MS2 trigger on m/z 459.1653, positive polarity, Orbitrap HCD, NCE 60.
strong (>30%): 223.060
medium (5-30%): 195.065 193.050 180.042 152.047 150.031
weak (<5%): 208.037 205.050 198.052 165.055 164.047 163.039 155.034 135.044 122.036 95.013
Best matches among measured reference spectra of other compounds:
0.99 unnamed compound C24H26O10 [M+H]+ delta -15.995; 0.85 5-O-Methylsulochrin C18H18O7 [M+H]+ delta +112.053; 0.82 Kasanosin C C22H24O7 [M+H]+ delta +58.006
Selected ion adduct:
[M+H]+
Mass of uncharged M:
458.1577
Neutral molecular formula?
C24H26O9
Main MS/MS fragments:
223.060 C11H11O5+, 195.065 C10H11O4+, 180.042 C9H8O4+
Diagnostic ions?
135.044 = methylenedioxybenzyl or methoxybenzoyl
What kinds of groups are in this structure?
ester, ketone, phenol, methoxy, benzene ring
Structural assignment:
COC(=O)c1cc(OC)cc(OC)c1C(=O)c1c(OC)cc2c(c1O)C1CCCC(C)(O2)O1
